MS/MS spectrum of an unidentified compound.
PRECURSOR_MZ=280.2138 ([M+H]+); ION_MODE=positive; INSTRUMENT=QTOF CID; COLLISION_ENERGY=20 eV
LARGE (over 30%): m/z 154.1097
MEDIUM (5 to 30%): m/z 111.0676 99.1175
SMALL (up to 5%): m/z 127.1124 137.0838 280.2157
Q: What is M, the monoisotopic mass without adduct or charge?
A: 279.2059
Q: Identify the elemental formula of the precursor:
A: C14H26N5O+
Q: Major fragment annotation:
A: 154.1097 C6H12N5+, 127.1124 C8H15O+, 111.0676 C4H7N4+, 99.1175 C7H15+
Q: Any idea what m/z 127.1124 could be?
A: C8H15O+
Q: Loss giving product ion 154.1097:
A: C8H14O
Q: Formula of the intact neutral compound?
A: C14H25N5O
Q: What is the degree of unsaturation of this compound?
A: 5
Q: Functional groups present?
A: amide
Q: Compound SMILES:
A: CCCC(CCC)C(=O)NC(C)c1nnnn1C1CC1
